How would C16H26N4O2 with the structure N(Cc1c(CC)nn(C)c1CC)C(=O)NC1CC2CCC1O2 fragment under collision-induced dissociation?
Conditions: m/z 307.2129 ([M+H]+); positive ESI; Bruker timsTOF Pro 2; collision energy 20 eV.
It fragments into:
# above 30% of base peak
139.124 151.124 307.214
# 5-30%
194.129
# below 5%
114.092
Ion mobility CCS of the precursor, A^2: 178.2
